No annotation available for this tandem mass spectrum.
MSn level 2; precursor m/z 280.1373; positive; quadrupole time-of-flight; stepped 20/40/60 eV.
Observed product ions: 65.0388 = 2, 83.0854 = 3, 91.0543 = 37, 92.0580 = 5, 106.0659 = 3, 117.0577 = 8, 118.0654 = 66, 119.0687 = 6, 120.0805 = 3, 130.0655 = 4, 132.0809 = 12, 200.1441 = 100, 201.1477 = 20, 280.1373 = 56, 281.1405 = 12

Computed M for [M+H-CH3OH]+: 280.1373 + 31.0189 = 311.1562
Accurate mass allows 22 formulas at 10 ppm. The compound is C16H25NO3S (+2.3 ppm, 5 rings plus double bonds).
Peak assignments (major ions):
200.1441 C14H18N+, loss of CH4O2S
132.0809 C9H10N+, loss of C6H12O2S
130.0655 C9H8N+, loss of C6H14O2S
118.0654 C8H8N+, loss of C7H14O2S
117.0577 C8H7N+, loss of C7H15O2S
106.0659 C7H8N+, loss of C8H14O2S
91.0543 C7H7+, loss of C8H15NO2S; benzyl/tropylium
Interpreted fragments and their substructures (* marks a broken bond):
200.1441 *Cc1ccccc1NCC(*)C1CCCC1
118.0654 *CNc1ccccc1C*
117.0577 *CNc1ccccc1C*
91.0543 *Cc1ccccc1*
Spectrum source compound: COC(CNc1ccccc1CS(C)(=O)=O)C1CCCC1, C16H25NO3S.
